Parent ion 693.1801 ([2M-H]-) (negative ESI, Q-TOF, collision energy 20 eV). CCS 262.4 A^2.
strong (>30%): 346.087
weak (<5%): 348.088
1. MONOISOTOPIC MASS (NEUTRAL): 347.0940
2. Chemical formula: C16H17N3O4S
3. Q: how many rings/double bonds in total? 10
